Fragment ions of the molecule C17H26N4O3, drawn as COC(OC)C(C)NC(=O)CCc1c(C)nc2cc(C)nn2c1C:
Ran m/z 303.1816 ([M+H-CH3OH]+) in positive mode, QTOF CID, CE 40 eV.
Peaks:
INTENSE [above 30% of base peak]: 174.102 [C10H12N3+]
MODERATE [5-30%]: 88.077 [C4H10NO+], 116.050, 133.075, 176.119 [C10H14N3+], 183.079, 188.118 [C11H14N3+], 214.123, 216.111, 227.129 [C13H15N4+], 238.121
